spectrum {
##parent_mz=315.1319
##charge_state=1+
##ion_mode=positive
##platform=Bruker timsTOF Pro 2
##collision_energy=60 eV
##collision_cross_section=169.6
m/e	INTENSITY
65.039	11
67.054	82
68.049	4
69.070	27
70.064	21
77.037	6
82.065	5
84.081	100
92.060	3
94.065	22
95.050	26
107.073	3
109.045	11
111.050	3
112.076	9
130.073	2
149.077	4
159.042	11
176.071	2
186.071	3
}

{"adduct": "[M+H]+", "neutral_mass": "314.1242", "formula": "C15H17F3N2O2", "fragments": "84.081 C5H10N+; 69.070 C5H9+; 67.054 C5H7+", "smiles": "Cc1c(NC(=O)C2CCCCC(=O)N2)cccc1C(F)(F)F"}
